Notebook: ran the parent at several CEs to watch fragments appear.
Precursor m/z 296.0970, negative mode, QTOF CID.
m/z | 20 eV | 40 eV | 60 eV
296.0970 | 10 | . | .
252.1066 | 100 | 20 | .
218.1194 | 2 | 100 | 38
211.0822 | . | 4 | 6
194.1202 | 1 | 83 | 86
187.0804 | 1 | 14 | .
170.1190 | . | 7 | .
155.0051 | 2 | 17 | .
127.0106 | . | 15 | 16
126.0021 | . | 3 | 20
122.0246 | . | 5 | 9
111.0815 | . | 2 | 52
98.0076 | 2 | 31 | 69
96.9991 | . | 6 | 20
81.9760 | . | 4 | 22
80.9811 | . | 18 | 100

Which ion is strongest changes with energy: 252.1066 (C13H18NO2S-) at the low end, 80.9811 (C4HS-) at the high end.
Adduct	[M-H]-
Fragments	252.1066 C13H18NO2S-, 155.0051 C6H5NO2S-, 127.0106 C5H5NOS-, 126.0021 C5H4NOS-, 111.0815 C7H11O-, 98.0076 C4H4NS-, 96.9991 C4H3NS-, 80.9811 C4HS-
Formula	C14H19NO4S
Smiles	CC1CCCCC1OCC(=O)Nc1cc(C(=O)O)cs1
